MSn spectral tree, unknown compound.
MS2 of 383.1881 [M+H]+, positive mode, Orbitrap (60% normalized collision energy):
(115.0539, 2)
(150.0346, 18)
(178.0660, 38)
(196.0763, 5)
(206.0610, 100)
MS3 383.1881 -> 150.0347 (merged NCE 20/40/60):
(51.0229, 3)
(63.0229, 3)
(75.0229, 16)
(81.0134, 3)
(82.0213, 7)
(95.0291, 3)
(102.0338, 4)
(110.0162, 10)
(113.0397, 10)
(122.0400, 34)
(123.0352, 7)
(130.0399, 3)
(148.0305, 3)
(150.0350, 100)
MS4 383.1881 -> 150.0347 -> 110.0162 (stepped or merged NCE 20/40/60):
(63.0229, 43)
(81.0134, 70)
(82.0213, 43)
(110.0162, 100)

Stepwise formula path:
C21H24FN4O2+ -(C13H19N3O)-> C8H5FNO+ -(C2H2N)-> C6H3FO+
1. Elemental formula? C21H23FN4O2
2. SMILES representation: Cc1ccncc1N1CCN(C(=O)c2cc(N3CCCC3=O)ccc2F)CC1
